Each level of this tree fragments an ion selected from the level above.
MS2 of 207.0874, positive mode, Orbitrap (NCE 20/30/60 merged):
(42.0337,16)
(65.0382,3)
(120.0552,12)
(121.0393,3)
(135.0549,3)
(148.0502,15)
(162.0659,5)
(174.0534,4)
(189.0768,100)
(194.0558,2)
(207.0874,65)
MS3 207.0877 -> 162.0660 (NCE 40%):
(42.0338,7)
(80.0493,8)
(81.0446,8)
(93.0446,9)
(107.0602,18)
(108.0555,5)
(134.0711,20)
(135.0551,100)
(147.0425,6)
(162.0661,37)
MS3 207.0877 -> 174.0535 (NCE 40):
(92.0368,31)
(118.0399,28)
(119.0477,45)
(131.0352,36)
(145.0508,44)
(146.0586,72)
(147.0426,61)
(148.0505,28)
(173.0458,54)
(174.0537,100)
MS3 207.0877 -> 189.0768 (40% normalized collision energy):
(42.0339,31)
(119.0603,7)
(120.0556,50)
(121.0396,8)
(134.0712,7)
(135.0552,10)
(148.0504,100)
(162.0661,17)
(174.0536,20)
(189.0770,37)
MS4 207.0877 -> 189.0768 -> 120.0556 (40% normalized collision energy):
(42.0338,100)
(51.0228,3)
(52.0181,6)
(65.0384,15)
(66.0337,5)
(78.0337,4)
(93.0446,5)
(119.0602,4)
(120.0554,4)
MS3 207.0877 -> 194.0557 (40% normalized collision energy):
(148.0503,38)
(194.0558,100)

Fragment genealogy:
C9H11N4O2+ -(CH3NO)-> C8H8N3O+
C9H11N4O2+ -(CH5O)-> C8H6N4O+
C9H11N4O2+ -(H2O)-> C9H9N4O+
1. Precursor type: [M+H]+
2. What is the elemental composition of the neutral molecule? C9H10N4O2
3. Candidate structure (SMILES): Cn1cc(-c2nn(C)cc2C(=O)O)cn1
